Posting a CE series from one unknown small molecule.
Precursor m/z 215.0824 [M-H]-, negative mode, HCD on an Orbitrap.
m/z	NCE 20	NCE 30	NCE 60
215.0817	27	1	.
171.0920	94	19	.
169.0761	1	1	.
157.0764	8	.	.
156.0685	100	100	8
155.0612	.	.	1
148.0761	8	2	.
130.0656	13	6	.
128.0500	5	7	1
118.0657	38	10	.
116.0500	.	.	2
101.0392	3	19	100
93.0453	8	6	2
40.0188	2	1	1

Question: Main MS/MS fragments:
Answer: 171.0920 C11H11N2-, 156.0685 C10H8N2-
Question: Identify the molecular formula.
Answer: C12H12N2O2
Question: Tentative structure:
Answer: Cc1nn(CC(=O)O)cc1-c1ccccc1
